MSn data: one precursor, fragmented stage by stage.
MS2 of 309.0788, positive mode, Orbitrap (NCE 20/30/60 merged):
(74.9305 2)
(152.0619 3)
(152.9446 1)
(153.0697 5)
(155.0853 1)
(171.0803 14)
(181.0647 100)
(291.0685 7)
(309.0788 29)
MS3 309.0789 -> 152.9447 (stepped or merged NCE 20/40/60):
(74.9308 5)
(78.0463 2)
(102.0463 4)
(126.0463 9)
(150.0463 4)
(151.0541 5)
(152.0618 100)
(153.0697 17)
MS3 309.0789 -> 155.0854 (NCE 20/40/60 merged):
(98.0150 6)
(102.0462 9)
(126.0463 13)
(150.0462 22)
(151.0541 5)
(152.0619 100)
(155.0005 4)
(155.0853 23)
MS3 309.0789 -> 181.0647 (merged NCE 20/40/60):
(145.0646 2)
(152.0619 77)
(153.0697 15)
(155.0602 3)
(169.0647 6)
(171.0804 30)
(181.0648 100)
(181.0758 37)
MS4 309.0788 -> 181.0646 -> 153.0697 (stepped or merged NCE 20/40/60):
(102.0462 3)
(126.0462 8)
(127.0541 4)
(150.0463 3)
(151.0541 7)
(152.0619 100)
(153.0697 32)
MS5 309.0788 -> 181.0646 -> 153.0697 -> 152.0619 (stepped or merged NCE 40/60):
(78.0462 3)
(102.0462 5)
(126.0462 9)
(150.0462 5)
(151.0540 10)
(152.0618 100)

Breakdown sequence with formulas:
C18H14ClN2O+ -(C6H3ClN2O)-> C12H11+
C18H14ClN2O+ -(C5H5ClN2)-> C13H9O+ -(CO)-> C12H9+ -(H)-> C12H8+
Question: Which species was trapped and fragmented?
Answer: [M+H]+
Question: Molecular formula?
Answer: C18H13ClN2O
Question: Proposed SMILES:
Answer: O=C(Nc1ccc(Cl)cn1)c1ccc2c3c(cccc13)CC2
Question: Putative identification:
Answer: N-(5-chloro-2-pyridinyl)-1,2-dihydro-5-acenaphthylenecarboxamide
